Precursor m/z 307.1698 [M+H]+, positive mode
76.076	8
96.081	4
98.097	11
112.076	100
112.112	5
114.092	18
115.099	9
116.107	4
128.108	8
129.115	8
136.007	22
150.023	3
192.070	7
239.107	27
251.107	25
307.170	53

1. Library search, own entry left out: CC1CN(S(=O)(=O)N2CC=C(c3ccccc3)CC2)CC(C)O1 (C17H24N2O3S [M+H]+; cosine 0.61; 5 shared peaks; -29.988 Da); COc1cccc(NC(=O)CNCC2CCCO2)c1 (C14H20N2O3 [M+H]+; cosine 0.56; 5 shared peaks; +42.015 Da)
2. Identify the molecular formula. C13H26N2O4S
3. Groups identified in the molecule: sulfonamide; morpholine
4. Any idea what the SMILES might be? CC1CN(S(=O)(=O)N2CCOC(C(C)C)C2)CC(C)O1
5. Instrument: Bruker timsTOF Pro 2
6. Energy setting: stepped 20/40/60 eV
